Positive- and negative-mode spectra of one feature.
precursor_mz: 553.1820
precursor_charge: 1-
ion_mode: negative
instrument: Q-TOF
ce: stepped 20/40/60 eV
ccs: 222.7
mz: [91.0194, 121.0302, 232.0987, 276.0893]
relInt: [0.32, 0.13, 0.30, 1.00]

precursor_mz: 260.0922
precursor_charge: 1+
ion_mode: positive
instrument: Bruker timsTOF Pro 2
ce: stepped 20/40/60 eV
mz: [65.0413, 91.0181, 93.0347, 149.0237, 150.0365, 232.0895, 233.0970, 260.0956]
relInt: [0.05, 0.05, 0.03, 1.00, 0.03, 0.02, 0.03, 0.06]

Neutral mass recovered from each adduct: 277.0946 from 553.1820 as [2M-H]-, 277.0955 from 260.0922 as [M+H-H2O]+.
{"formula": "C14H15NO5", "fragments": "from the [2M-H]- precursor, 276.0893 C14H14NO5-; 232.0987 C13H14NO3-; 121.0302 C7H5O2-; 91.0194 C6H3O-", "smiles": "c12c(cccc1C(=O)N1CCCC(C(=O)O)C1)OCO2", "name": "1-(1,3-dioxaindane-4-carbonyl)piperidine-3-carboxylic acid"}
